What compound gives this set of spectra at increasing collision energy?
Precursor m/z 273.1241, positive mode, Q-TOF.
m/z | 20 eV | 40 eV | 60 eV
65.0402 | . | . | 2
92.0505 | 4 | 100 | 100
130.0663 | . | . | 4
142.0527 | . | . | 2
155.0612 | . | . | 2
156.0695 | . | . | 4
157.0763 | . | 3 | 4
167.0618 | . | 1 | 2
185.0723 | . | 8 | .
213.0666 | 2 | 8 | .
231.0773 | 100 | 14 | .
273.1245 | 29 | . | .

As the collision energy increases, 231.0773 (C12H11N2O3+) gives way to 92.0505 (C6H6N+) as the dominant ion.
1. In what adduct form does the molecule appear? [M+H]+
2. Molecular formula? C15H16N2O3
3. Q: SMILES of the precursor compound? CC(C)OC(=O)c1ccn(Cc2ccccn2)c(=O)c1
